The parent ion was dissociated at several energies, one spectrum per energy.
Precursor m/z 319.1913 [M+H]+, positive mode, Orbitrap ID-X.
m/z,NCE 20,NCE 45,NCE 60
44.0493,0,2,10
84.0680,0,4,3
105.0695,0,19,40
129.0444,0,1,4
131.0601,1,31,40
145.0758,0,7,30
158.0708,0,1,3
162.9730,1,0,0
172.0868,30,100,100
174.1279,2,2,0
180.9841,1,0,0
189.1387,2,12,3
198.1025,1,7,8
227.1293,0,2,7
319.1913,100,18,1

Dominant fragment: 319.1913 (C20H23N4+) at low energy, 172.0868 (C10H10N3+) at high energy.
Assigned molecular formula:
C20H22N4
Report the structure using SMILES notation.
c1ccc(CCN2CCN(c3ncnc4ccccc34)CC2)cc1
